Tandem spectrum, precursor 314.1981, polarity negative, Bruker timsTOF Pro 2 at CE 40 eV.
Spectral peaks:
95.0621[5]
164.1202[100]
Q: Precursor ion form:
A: [M-H]-
Q: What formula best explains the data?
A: C17H25N5O
Q: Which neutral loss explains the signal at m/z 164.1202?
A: C8H10N2O
Q: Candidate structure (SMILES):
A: Cc1cc(C2CCCN(C(=O)CCCn3ccnc3C)C2)n[nH]1
